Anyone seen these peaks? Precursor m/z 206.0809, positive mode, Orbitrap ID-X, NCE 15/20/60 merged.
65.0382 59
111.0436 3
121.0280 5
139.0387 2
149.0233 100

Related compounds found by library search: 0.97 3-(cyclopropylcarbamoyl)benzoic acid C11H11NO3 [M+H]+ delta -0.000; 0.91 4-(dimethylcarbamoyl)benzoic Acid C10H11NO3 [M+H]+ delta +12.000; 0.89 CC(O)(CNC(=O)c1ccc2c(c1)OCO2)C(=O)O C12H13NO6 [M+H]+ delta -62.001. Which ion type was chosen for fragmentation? [M+H]+. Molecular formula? C11H11NO3. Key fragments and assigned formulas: 149.0233 C8H5O3+; 121.0280 C7H5O2+. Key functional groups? carboxylic acid; amide; benzene ring. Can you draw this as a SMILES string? N(C(=O)c1ccc(C(=O)O)cc1)C1CC1.
